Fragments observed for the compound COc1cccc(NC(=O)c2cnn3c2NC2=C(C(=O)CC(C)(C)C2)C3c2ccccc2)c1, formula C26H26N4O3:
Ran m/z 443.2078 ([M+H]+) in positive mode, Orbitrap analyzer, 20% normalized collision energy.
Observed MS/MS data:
strong [>30%] at m/z 443.2071 [C26H27N4O3+] / 338.1497 [C19H20N3O3+].
medium [5-30%] at m/z 260.1028 / 294.1602 [C18H20N3O+].
weak [<5%] at m/z 320.1399 [C19H18N3O2+].
